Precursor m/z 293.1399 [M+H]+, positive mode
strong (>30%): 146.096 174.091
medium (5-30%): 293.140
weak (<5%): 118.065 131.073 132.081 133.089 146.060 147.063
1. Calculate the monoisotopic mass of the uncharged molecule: 292.1324
2. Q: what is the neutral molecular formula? C17H16N4O
3. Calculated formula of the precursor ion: C17H17N4O+
4. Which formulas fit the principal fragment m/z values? 174.091 C11H12NO+; 146.096 C10H12N+; 146.060 C9H8NO+; 132.081 C9H10N+; 131.073 C9H9N+
5. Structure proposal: CC1Cc2ccccc2N1C(=O)Cn1nnc2ccccc21
6. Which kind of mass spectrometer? Orbitrap ID-X
7. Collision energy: NCE 30%
